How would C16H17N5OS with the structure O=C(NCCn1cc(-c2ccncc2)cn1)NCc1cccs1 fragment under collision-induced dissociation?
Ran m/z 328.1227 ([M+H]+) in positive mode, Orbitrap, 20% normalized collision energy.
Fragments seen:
mz=97.0105 | height=40 | id=C5H5S+; mz=146.0712 | height=189 | id=C8H8N3+; mz=183.0587 | height=105 | id=C8H11N2OS+; mz=189.1134 | height=27 | id=C10H13N4+; mz=215.0928 | height=134 | id=C11H11N4O+; mz=328.1226 | height=1000 | id=C16H18N5OS+
